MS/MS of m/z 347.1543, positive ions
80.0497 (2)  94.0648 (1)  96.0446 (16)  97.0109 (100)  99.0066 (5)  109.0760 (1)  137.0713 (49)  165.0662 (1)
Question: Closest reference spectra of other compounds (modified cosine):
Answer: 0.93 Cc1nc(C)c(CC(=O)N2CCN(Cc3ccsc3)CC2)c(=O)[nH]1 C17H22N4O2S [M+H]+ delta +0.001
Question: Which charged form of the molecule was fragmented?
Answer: [M+H]+
Question: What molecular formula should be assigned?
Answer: C17H22N4O2S
Question: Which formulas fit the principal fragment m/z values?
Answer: 137.0713 C7H9N2O+, 97.0109 C5H5S+, 96.0446 C5H6NO+
Question: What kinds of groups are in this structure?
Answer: amide, tertiary amine, piperazine, thiophene, pyrimidine
Question: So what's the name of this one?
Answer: 2,6-dimethyl-5-(2-oxo-2-{4-[(thiophen-2-yl)methyl]piperazin-1-yl}ethyl)-3,4-dihydropyrimidin-4-one
Question: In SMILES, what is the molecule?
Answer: c1(CN2CCN(C(=O)Cc3c(C)nc(C)[nH]c3=O)CC2)cccs1
Question: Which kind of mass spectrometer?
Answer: Bruker timsTOF Pro 2
Question: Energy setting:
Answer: 60 eV
Question: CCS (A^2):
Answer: 177.5
